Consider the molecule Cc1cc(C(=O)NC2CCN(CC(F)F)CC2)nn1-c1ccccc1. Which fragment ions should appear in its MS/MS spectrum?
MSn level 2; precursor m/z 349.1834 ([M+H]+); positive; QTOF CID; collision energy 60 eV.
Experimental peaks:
89.039 10
92.031 11
116.050 16
120.063 16
130.066 14
142.054 63
148.094 16
185.072 100
